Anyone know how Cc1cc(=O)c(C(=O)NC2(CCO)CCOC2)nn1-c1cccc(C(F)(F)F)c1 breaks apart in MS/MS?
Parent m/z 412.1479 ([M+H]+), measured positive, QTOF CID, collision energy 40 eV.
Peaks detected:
97.0655 (5) C6H9O+
253.0595 (100) C12H8F3N2O+
280.0702 (62) C13H9F3N3O+
281.0562 (57)
298.0807 (37) C13H11F3N3O2+
299.0717 (14)
